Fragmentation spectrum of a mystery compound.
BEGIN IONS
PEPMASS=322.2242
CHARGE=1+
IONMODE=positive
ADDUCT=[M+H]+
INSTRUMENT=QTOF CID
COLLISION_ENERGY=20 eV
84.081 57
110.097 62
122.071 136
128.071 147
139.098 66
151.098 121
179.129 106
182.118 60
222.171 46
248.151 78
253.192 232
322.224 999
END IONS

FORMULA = C16H27N5O2
SMILES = CC(C)COC(=O)N1CCC(NC2CCCn3ncnc32)CC1
